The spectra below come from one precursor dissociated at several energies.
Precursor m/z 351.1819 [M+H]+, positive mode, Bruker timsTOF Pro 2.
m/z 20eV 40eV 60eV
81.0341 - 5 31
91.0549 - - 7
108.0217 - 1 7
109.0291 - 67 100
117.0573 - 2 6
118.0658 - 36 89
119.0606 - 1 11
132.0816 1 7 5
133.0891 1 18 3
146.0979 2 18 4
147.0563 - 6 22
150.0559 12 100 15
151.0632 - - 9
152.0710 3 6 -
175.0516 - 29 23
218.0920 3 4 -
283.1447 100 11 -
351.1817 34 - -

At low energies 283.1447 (C17H19N2O2+) dominates the spectrum; 109.0291 (C6H5O2+) does so at high energies.
1. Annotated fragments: 283.1447 C17H19N2O2+; 150.0559 C8H8NO2+; 147.0563 C8H7N2O+; 146.0979 C10H12N+; 133.0891 C9H11N+; 119.0606 C7H7N2+; 118.0658 C8H8N+; 109.0291 C6H5O2+
2. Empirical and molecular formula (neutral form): C20H22N4O2
3. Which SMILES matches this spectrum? CC1Cc2ccccc2N1Cc1occc1C(=O)NCCn1ccnc1
